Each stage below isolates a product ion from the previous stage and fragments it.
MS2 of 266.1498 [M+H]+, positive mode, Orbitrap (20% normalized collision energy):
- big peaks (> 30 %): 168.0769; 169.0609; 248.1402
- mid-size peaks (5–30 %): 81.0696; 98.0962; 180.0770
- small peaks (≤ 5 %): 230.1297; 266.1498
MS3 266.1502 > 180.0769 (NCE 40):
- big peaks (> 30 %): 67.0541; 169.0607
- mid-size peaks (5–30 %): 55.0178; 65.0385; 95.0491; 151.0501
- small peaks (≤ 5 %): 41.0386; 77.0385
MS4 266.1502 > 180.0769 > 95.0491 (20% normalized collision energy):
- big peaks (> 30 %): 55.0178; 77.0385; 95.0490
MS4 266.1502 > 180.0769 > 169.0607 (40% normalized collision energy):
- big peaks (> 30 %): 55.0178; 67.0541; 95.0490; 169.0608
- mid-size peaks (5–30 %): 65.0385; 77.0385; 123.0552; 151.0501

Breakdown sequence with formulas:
C13H20N3O3+ -(C5H10O)-> C8H10N3O2+ -(C2H3N3O)-> C6H7O+
{"formula": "C13H19N3O3", "smiles": "Cc1n[nH]c(=O)c(C(=O)NCC2CCCC2O)c1C"}
